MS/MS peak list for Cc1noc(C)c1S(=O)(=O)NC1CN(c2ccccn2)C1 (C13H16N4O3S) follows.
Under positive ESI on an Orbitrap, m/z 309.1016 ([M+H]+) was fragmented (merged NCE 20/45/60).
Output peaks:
Big peaks (above 30% of base peak) at m/z 107.0601 119.0601 309.1015.
Mid-size peaks (5-30%) at m/z 96.0440 121.0757 133.0758 134.0837 212.0490.
Small peaks (below 5%) at m/z 94.0523 120.0680 148.0868 196.0540.
